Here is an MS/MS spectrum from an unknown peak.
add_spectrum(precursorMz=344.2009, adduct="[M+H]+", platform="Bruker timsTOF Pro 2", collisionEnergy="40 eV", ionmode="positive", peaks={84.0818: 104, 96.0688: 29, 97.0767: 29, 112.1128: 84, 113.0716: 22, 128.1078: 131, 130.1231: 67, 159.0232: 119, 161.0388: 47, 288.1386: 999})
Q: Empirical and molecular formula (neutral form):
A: C16H29N3O3S
Q: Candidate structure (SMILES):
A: Cc1nn(C(C)(C)C)c(C)c1S(=O)(=O)N1CC(C)OC(C)(C)C1
Q: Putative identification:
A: 4-[(1-tert-butyl-3,5-dimethyl-1H-pyrazol-4-yl)sulfonyl]-2,2,6-trimethylmorpholine
